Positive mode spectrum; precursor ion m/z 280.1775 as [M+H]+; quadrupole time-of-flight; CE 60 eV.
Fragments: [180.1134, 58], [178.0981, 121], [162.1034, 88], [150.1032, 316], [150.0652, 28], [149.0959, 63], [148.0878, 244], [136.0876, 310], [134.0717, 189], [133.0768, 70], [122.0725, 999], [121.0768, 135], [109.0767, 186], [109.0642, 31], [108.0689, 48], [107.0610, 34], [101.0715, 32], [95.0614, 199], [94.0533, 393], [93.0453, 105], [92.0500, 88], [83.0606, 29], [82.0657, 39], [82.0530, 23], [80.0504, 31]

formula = C13H21N5O2
smiles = Cc1cc(N2CCOC(CN(C)CC(N)=O)C2)ncn1
name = 2-[methyl({[4-(6-methylpyrimidin-4-yl)morpholin-2-yl]methyl})amino]acetamide
